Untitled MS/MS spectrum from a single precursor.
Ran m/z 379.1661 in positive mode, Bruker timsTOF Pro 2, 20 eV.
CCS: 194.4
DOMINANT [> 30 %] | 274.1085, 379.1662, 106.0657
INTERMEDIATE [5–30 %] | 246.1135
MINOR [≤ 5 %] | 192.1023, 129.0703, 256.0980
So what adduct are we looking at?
[M+H]+
Suggest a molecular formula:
C22H22N2O4
Resolved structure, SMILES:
O=C(O)C1CN(C(=O)C2CC(=O)N(c3ccccc3)C2)CC1c1ccccc1
